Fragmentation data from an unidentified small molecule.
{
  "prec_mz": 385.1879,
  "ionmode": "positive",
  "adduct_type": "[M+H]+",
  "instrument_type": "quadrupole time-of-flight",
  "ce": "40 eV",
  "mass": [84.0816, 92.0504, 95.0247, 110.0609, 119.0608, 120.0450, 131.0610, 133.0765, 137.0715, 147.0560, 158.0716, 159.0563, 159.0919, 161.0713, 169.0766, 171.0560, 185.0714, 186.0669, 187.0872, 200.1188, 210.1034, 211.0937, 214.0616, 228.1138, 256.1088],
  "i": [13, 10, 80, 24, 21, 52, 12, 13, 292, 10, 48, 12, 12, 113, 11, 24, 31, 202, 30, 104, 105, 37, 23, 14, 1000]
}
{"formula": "C20H24N4O4", "smiles": "CC(C)n1ccc(C(=O)Nc2cccc(C(=O)N3CCCCC3C(=O)O)c2)n1"}
